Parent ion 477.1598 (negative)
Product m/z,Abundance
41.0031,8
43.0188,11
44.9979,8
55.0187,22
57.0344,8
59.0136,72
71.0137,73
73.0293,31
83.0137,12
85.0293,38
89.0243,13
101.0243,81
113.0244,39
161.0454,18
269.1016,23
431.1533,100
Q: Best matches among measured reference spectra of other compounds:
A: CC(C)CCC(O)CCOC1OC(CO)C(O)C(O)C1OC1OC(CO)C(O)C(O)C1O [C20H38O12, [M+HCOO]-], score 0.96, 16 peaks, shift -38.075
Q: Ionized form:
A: [M+HCOO]-
Q: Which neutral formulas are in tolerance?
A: C14H27F6N2O4P (+0.8 ppm), C14H29ClN4O9 (-1.6 ppm), C19H24F4N4OS (+2.1 ppm), C16H23ClF2N8O2 (+3.6 ppm), C19H28O11 (-3.6 ppm); 98 CHNOPSFCl formulas within 5 ppm
Q: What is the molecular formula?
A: C19H28O11
Q: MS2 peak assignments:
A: 101.0243 C4H5O3-; 71.0137 C3H3O2-; 59.0136 C2H3O2-
Q: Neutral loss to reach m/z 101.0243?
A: C16H24O10
Q: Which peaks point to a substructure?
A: 113.0244 = hexuronic-acid or hexose ring fragment; 59.0136 = acetate or sugar cross-ring ion
Q: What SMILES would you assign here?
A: OCC1OC(OCC2OC(OCc3ccccc3)C(O)C(O)C2O)C(O)C(O)C1O
Q: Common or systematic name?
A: Benzyl gentiobioside
Q: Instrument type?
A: Orbitrap ID-X, MSn scans merged into one pseudo-MS2
Q: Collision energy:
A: merged NCE 15/20/40/60
